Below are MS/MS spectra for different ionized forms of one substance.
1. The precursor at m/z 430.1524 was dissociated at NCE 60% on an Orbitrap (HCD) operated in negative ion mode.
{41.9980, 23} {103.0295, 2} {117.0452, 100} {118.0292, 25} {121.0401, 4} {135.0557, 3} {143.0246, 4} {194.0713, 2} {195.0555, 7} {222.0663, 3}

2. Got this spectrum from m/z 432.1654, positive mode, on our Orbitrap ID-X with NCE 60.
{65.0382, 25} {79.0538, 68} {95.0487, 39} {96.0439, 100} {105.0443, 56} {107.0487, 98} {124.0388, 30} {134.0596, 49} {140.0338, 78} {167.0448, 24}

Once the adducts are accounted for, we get 431.1597 from 430.1524 as [M-H]-; 431.1581 from 432.1654 as [M+H]+.
Empirical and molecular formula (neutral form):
C23H21N5O4
Fragment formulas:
from the [M-H]- precursor, 143.0246 C8H3N2O-, 121.0401 C6H5N2O-, 118.0292 C7H4NO-, 117.0452 C7H5N2-, 41.9980 CNO-
Connectivity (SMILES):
COc1ccccc1C=NNC(=O)c1cccc(C(=O)NN=Cc2ccccc2OC)n1
